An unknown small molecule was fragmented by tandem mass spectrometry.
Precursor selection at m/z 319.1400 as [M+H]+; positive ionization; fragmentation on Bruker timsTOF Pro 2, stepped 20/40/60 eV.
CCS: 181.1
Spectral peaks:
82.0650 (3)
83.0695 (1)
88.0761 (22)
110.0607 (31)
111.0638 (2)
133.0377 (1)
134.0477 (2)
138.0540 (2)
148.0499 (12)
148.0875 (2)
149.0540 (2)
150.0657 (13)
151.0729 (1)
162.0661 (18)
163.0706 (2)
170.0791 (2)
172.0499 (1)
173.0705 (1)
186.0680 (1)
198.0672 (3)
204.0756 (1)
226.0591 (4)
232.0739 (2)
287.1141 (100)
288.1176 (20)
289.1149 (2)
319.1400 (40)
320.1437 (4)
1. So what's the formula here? C15H18N4O4
2. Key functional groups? amide, lactam, methoxy, benzene ring, imidazole
3. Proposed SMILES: COCCN1CC(C(=O)Nc2ccc3[nH]c(=O)[nH]c3c2)CC1=O
